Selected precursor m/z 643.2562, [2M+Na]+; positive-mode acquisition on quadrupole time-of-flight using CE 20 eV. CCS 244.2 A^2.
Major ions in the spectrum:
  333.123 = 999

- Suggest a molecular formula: C15H19FN2O4
- Product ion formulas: 333.123 C15H19FN2NaO4+
